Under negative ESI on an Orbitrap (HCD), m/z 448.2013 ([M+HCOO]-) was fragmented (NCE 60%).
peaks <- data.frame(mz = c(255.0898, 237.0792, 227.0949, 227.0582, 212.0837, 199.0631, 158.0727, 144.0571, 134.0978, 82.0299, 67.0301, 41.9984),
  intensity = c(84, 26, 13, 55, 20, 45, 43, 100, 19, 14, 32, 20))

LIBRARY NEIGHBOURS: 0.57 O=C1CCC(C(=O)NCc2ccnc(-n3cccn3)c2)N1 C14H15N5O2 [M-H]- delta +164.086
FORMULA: C23H25N5O2
PRECURSOR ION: C24H26N5O4-
FRAGMENTS: 255.0898 C13H11N4O2-; 199.0631 C10H7N4O-; 144.0571 C8H6N3-
DIAGNOSTIC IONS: 41.9984 = cyanate
SMILES: Cc1cc(C)c(N2CC(C(=O)NCc3ccnc(-n4ccnc4)c3)CC2=O)c(C)c1
